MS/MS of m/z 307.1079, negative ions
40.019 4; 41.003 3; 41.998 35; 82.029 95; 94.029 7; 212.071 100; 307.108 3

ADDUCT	[M-H]-
FORMULA	C18H16N2O3
FRAGMENTS	41.998 CNO-, 40.019 C2H2N-
SMILES	Cc1oncc1CNC(=O)c1ccc(Oc2ccccc2)cc1
NAME	N-((5-methylisoxazol-4-yl)methyl)-4-phenoxybenzamide
INSTRUMENT	Orbitrap ID-X
COLLISION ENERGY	stepped or merged NCE 15/20/60
